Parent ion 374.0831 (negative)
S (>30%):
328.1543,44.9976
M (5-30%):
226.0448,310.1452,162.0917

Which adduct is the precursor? [M+Cl]-. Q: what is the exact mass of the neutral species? 339.1138. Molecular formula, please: C19H18ClN3O. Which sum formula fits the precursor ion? C19H18Cl2N3O-. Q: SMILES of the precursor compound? CC(NC(=O)Cc1cccn1-c1cccc(Cl)c1)c1cccnc1. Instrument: Orbitrap ID-X. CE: NCE 15%.
